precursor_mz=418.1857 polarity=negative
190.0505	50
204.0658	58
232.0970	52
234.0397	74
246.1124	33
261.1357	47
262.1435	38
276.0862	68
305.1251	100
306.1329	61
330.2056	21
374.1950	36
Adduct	[M-H]-
Neutral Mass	419.1944
Candidate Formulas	C22H29NO7 (-3.4 ppm), C18H25F4N5O2 (-3.5 ppm), C19H29F3N3O2P (-4.7 ppm); 51 CHNOPSFCl formulas within 5 ppm
Formula	C22H29NO7
Fragments	306.1329 C16H20NO5-; 305.1251 C16H19NO5-; 276.0862 C14H14NO5-; 234.0397 C11H8NO5-; 204.0658 C11H10NO3-
Class	Organic acids and derivatives > Carboxylic acids and derivatives > Amino acids, peptides, and analogues
Groups	carboxylic acid, lactam, methoxy, benzene ring, prenyl
Smiles	CCC(C)C(C(=O)O)N1Cc2c(OCC=C(C)C)c(C)c(OC)c(C(=O)O)c2C1=O
Instrument	Orbitrap ID-X
Collision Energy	NCE 20%
